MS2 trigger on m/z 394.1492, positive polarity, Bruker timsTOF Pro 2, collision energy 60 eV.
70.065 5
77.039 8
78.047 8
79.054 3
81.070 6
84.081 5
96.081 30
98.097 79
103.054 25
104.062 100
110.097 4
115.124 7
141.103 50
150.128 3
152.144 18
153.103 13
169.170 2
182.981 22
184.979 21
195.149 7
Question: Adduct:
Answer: [M+H]+
Question: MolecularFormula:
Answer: C19H28BrN3O
Question: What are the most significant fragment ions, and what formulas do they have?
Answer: 141.103 C7H13N2O+, 104.062 C8H8+, 103.054 C8H7+, 98.097 C6H12N+, 96.081 C6H10N+
Question: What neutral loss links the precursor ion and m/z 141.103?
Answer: C12H16BrN
Question: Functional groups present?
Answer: tertiary amine, urea, benzene ring, piperidine, aryl bromide
Question: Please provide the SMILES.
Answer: CC(NC(=O)NCC1CCCN(CC2CC2)C1)c1ccccc1Br
